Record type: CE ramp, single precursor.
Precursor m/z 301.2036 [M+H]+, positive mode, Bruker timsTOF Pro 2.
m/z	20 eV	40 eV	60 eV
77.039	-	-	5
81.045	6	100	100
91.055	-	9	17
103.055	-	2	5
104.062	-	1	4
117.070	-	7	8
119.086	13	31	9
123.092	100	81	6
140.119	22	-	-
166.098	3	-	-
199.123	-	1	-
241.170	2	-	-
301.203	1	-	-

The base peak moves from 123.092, C7H11N2+, at the lowest energy to 81.045, C4H5N2+, at the highest.
Q: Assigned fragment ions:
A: 140.119 C7H14N3+; 123.092 C7H11N2+; 119.086 C9H11+; 91.055 C7H7+; 81.045 C4H5N2+
Q: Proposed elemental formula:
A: C17H24N4O
Q: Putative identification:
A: 1-[(2-ethylphenyl)methyl]-3-{[1-(propan-2-yl)-1H-pyrazol-3-yl]methyl}urea
Q: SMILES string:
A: CCc1ccccc1CNC(=O)NCc1ccn(C(C)C)n1
